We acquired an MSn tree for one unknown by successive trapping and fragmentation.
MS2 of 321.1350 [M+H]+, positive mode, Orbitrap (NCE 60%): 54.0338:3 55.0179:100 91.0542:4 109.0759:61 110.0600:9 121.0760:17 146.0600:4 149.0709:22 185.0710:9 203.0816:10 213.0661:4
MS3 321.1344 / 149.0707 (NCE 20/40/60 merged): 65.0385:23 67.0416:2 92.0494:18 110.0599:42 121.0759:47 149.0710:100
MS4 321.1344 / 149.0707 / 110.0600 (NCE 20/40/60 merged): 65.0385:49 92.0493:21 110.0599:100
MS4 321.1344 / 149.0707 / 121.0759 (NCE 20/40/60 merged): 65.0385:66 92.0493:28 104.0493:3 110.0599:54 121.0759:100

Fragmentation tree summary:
C18H17N4O2+, minus C10H8N2O gives C8H9N2O+, minus C2HN gives C6H8NO+
C18H17N4O2+, minus C10H8N2O gives C8H9N2O+, minus CO gives C7H9N2+
Q: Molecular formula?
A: C18H16N4O2
Q: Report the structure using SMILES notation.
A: Cc1cccnc1NC(=O)Cn1cnc(-c2ccccc2)cc1=O
